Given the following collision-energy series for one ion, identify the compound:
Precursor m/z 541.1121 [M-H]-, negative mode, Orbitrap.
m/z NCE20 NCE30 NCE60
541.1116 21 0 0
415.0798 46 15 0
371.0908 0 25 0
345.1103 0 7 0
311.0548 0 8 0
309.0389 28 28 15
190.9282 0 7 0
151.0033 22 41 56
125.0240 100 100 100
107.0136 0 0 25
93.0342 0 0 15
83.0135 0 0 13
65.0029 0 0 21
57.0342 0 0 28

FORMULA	C30H22O10
CLASS	Flavonoids / Biflavonoids and polyflavonoids
NP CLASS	Shikimates and Phenylpropanoids > Flavonoids > Flavanones
NAME	Chamaejasmine
SMILES	c1(O)cc(O)c2c(c1)OC(c1ccc(O)cc1)C(C1C(=O)c3c(O)cc(O)cc3OC1c1ccc(O)cc1)C2=O
REPORTED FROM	Stellera chamaejasme, Wikstroemia sikokiana, among others
